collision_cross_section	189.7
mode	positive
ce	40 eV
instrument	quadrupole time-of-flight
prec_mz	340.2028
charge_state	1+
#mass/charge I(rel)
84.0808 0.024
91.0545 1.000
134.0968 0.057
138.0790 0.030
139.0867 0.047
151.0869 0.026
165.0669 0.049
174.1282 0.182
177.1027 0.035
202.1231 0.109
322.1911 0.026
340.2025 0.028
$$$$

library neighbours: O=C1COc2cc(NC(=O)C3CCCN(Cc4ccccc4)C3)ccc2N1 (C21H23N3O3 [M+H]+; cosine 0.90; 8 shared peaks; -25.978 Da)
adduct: [M+H]+
neutral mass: 339.1947
formula: C20H25N3O2
smiles: c1ccccc1CN1CCCC(C(=O)Nc2ccc(=O)n(CC)c2)C1
